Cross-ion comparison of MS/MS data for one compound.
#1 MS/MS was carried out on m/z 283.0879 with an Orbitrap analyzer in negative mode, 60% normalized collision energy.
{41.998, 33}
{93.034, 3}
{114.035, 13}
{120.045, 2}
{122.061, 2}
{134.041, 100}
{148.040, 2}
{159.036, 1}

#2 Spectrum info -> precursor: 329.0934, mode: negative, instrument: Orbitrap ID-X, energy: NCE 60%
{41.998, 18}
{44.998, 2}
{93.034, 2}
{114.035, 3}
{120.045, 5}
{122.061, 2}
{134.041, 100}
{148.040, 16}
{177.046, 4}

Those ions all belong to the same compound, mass 284.0952 from 283.0879 as [M-H]-; 284.0952 from 329.0934 as [M+HCOO]-.
Anyone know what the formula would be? C16H13FN2O2
Major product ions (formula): from the [M+HCOO]- precursor, 177.046 C9H6FN2O-, 148.040 C8H6NO2-, 134.041 C8H5FN-, 120.045 C7H6NO-, 41.998 CNO-
Any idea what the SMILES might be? O=C(NCc1cccc(O)c1)c1cc2cc(F)ccc2[nH]1
